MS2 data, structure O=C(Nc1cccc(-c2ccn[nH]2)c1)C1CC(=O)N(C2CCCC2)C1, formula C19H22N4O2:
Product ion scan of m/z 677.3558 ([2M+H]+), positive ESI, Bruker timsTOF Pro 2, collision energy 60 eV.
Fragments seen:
peaks <- data.frame(x = c(94.0287, 98.0966, 119.0846, 152.1085, 160.0874, 185.0390, 242.0924, 271.1203),
  relInt = c(3, 100, 4, 3, 85, 4, 56, 26))
CCS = 258.7
